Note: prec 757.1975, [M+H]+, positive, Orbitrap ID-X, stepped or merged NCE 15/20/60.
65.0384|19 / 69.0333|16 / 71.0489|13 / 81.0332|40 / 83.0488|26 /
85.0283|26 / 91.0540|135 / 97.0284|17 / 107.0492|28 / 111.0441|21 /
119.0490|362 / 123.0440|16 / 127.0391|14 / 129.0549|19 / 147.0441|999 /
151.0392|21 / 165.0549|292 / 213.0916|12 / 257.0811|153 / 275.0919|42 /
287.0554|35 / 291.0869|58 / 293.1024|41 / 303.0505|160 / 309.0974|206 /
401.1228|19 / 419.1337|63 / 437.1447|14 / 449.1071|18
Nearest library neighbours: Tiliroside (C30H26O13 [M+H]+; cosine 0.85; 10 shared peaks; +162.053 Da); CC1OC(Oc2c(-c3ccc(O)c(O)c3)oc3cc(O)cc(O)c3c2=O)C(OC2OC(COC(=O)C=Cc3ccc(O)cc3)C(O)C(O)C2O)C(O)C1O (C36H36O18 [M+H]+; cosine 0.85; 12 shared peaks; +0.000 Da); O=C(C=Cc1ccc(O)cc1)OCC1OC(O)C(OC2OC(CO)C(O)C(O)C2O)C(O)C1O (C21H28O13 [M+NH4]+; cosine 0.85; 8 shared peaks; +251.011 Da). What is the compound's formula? C36H36O18. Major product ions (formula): 419.1337 C21H23O9+; 309.0974 C15H17O7+; 303.0505 C15H11O7+; 257.0811 C15H13O4+; 165.0549 C9H9O3+; 147.0441 C9H7O2+; 119.0490 C8H7O+; 91.0540 C7H7+. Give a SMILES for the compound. CC1OC(OCC2OC(Oc3c(-c4ccc(O)c(O)c4)oc4cc(O)cc(O)c4c3=O)C(O)C(O)C2OC(=O)C=Cc2ccc(O)cc2)C(O)C(O)C1O. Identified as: Variabiloside E. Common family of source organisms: Rubiaceae.
